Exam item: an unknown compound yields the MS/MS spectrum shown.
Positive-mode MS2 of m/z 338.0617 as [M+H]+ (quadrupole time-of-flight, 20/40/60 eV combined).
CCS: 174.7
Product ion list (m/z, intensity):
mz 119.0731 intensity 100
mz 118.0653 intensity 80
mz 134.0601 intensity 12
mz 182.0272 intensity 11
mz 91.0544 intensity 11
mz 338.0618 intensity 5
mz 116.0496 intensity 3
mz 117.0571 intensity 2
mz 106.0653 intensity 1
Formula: C16H16ClNO3S
Smiles: COc1cc(C)c(Cl)cc1S(=O)(=O)N1CCc2ccccc21
